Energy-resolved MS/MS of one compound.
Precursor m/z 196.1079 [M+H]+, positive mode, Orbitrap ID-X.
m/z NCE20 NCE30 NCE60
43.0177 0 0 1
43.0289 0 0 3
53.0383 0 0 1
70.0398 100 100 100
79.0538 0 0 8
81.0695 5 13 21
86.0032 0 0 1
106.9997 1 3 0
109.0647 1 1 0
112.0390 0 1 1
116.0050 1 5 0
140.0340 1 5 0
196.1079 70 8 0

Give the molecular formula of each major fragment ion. 81.0695 C6H9+, 70.0398 C2H4N3+. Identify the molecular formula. C9H13N3O2. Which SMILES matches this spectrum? O=C(O)C1CCCCC1n1cncn1.
